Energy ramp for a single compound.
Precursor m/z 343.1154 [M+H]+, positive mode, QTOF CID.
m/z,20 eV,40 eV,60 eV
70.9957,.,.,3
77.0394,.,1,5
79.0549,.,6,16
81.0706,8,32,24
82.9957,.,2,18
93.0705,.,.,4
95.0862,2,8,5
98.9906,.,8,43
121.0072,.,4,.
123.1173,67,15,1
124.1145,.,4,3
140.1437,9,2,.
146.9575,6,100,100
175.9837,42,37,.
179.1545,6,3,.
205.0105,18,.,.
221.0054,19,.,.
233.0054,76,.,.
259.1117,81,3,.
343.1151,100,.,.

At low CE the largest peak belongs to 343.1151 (C15H23N2O3S2+); by high CE, 146.9575 (C4H3O2S2+) is largest.
Question: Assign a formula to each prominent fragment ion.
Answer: 259.1117 C11H19N2O3S+; 175.9837 C5H6NO2S2+; 146.9575 C4H3O2S2+; 123.1173 C9H15+; 82.9957 C4H3S+; 81.0706 C6H9+; 79.0549 C6H7+
Question: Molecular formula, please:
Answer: C15H22N2O3S2
Question: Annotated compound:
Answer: N-[2-(4-tert-butyl-1,2,3,6-tetrahydropyridin-1-yl)-2-oxoethyl]thiophene-2-sulfonamide
Question: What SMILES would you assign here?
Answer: CC(C)(C)C1=CCN(C(=O)CNS(=O)(=O)c2cccs2)CC1
